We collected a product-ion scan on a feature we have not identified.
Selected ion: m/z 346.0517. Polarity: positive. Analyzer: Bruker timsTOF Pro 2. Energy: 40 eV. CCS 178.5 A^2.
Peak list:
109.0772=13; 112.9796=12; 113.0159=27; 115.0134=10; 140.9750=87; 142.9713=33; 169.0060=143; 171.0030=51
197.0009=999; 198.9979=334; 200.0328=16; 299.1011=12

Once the [M+H]+ adduct is accounted for, M = 346.0517 - 1.0073 = 345.0444 Da.
We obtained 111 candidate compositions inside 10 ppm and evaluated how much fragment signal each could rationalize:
C13H8FN7O2S 0.0 ppm, 99%
C9H13F2N3O7S +0.6 ppm, 99%
C14H16ClNO5S +1.9 ppm, 98%
C12H15N3O5S2 -2.6 ppm, 99%
NOTE: C14H16ClNO5S and C12H15N3O5S2 tie on coverage -> reporting C14H16ClNO5S (+1.9 ppm, RDBE 7)
Annotated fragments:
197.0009 C9H6ClO3+, loss of C5H11NO2S
169.0060 C8H6ClO2+, loss of C6H11NO3S
140.9750 C6H2ClO2+, loss of C8H15NO3S
The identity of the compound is O=C(NCC1CCS(=O)(=O)C1)c1cc(Cl)c2c(c1)OCCO2, formula C14H16ClNO5S.
